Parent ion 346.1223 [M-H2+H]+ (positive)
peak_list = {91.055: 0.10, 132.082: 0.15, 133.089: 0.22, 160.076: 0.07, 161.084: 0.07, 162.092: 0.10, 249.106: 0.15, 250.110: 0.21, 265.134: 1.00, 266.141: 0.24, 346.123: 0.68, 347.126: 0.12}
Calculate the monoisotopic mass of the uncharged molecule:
347.1304
Formulas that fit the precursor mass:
C17H21N3O3S (+0.9 ppm), C15H23F2N3S2 (+1.5 ppm), C19H22ClNO3 (+5.3 ppm), C13H21N3O8 (-6.3 ppm), C17H18FN3O4 (+7.3 ppm); 70 CHNOPSFCl formulas within 10 ppm
From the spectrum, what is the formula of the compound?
C17H21N3O3S
Exercise: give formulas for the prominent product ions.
265.134 C17H17N2O+, 250.110 C16H14N2O+, 249.106 C13H17N2OS+, 133.089 C9H11N+, 132.082 C9H10N+
If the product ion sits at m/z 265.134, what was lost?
H3NO2S
Which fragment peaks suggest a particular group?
91.055 = benzyl/tropylium
Structure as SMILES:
Cc1cc(C(=O)Nc2ccc(CS(N)(=O)=O)cc2)c(C)n1C1CC1
Instrument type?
Bruker timsTOF Pro 2
Collision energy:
20/40/60 eV combined
CCS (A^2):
172.7
